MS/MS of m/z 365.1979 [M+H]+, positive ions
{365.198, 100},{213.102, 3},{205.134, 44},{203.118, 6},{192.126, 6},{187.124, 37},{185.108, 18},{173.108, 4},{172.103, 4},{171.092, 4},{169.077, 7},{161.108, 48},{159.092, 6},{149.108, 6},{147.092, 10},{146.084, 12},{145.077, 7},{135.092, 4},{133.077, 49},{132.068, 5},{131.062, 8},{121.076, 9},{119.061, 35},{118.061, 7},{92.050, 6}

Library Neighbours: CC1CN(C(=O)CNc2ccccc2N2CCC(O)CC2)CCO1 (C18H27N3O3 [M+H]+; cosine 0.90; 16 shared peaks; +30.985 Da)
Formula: C21H24N4O2
Smiles: Cc1cccc(-c2noc(CNc3ccccc3N3CCC(O)CC3)n2)c1
Instrument: Bruker timsTOF Pro 2
Collision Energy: stepped 20/40/60 eV
Ccs: 185.8
